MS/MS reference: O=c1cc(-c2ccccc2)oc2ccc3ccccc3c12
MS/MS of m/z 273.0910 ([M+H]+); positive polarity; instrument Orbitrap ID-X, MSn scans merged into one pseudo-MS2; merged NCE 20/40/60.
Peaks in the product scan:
[63.023,0.09] [65.038,0.09] [75.023,0.13][C6H3+] [89.038,0.12] [103.054,0.08] [115.054,0.60] [129.033,0.31] [145.065,0.07] [171.044,0.16] [273.091,1.00][C19H13O2+]
